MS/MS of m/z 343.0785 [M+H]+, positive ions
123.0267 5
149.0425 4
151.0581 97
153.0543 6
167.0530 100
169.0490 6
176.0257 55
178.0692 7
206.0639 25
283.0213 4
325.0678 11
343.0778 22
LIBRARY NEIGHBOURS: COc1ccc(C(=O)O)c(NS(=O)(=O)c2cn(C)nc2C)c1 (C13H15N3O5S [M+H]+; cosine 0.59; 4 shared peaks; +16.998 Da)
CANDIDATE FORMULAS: C14H18N2O4S2 (+1.2 ppm), C17H9F3N4O (-4.7 ppm), C12H21ClFN2O2PS (-6.3 ppm), C18H14O7 (-8.0 ppm); 110 CHNOPSFCl formulas within 10 ppm
FORMULA: C14H18N2O4S2
GROUPS: sulfone; benzene ring
SMILES: CC(C)c1ccc(S(=O)Cc2nc(CS(C)(=O)=O)no2)cc1
NAME: 3-(methanesulfonylmethyl)-5-{[4-(propan-2-yl)benzenesulfinyl]methyl}-1,2,4-oxadiazole
INSTRUMENT: Bruker timsTOF Pro 2
COLLISION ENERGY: 20 eV
CCS: 172.9
